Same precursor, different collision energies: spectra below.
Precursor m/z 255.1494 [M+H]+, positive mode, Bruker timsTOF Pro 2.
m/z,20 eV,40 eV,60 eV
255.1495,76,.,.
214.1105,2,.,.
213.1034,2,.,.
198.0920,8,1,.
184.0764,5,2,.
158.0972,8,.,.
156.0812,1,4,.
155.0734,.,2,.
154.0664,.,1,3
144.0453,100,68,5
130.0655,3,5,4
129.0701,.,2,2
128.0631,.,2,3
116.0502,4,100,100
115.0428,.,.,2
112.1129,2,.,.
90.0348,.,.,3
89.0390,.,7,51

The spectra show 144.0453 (C9H6NO+) as the strongest signal at low energy, with 116.0502 (C8H6N+) taking its place at high energy.
formula	C16H18N2O
smiles	O=C(c1cccc2cc[nH]c12)N(CC1CC1)C1CC1
